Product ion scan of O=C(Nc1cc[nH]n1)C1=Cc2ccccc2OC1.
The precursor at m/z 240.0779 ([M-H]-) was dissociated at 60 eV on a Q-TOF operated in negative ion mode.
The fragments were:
(77.0394;63)
(82.0400;154)
(92.0251;61)
(93.0342;166)
(102.0472;110)
(103.0553;82)
(108.0195;999)
(117.0346;209)
(130.0414;720)
(131.0497;558)
CCS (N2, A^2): 152.4
